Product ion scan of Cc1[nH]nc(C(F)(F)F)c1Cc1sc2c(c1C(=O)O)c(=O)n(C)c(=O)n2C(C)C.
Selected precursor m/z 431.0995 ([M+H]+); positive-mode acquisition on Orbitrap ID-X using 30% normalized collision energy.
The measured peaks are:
413.0882; 100 / 371.0410; 70 / 431.0985; 56 / 389.0518; 21
